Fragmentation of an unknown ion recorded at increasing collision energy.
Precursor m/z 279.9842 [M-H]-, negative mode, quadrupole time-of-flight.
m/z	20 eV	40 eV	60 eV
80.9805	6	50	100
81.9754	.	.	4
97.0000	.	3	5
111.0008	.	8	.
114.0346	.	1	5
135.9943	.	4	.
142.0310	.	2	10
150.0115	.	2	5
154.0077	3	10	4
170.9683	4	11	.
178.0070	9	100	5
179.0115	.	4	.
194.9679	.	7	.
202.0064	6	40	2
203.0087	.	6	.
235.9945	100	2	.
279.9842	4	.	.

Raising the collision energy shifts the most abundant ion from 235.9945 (C11H7ClNOS-) to 80.9805 (C4HS-).
formula: C12H8ClNO3S
name: 5-(4-chlorobenzamido)thiophene-3-carboxylic acid
smiles: O=C(O)c1csc(NC(=O)c2ccc(Cl)cc2)c1
